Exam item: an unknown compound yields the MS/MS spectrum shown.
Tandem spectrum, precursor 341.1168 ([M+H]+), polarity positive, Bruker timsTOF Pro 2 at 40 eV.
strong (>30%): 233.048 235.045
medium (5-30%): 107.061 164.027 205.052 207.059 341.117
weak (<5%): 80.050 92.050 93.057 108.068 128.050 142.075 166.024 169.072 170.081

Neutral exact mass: 340.1091. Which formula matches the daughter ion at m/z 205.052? C11H10ClN2+. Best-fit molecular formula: C18H17ClN4O. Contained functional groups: amide; benzene ring; pyridine; pyrazole; aryl chloride. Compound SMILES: Cc1nn(-c2ccc(C(=O)NCc3ccncc3)cc2)c(C)c1Cl. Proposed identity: 4-(4-chloro-3,5-dimethyl-1H-pyrazol-1-yl)-N-[(pyridin-4-yl)methyl]benzamide.
